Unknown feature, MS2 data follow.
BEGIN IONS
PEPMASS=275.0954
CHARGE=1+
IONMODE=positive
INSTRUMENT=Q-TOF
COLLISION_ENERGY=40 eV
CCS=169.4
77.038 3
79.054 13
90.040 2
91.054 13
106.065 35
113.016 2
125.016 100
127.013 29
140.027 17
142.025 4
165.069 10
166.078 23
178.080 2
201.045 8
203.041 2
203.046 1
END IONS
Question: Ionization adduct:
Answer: [M+H]+
Question: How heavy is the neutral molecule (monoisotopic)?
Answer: 274.0873
Question: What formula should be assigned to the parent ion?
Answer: C15H16ClN2O+
Question: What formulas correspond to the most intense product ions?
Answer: 140.027 C7H7ClN+, 125.016 C7H6Cl+, 106.065 C7H8N+, 91.054 C7H7+, 79.054 C6H7+
Question: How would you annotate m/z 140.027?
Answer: C7H7ClN+
Question: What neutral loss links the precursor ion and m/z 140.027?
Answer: C8H9NO
Question: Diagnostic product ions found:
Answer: 125.016 = chlorobenzyl, 91.054 = benzyl/tropylium, 77.038 = phenyl
Question: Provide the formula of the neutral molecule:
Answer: C15H15ClN2O
Question: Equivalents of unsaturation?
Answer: 9
Question: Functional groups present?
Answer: amide; primary amine; benzene ring; aryl chloride
Question: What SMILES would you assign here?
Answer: NC(C(=O)NCc1ccc(Cl)cc1)c1ccccc1
